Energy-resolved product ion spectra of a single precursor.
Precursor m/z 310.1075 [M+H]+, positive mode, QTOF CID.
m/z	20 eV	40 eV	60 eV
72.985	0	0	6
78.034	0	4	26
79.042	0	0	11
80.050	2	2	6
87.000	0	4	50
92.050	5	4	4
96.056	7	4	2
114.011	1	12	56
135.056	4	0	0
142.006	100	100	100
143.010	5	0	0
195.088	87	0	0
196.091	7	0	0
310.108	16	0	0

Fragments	195.088 C8H11N4O2+, 142.006 C6H5ClNO+, 114.011 C5H5ClN+, 79.042 C5H5N+, 78.034 C5H4N+
Formula	C13H16ClN5O2
Smiles	COC1CN(C(=O)c2cc(Cl)cn2C)CC1c1c[nH]nn1
